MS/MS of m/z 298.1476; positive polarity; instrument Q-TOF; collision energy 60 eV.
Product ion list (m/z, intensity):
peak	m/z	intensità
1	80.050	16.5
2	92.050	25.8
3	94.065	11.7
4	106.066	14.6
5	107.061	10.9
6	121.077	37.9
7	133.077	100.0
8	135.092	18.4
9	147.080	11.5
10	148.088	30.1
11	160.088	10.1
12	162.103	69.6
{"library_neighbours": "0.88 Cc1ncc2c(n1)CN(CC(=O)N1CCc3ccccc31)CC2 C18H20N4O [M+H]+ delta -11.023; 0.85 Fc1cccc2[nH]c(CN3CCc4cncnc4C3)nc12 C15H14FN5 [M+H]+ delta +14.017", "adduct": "[M+H]+", "formula": "C16H16FN5", "smiles": "Cc1ncc2c(n1)CN(Cc1nc3c(F)cccc3[nH]1)CC2"}
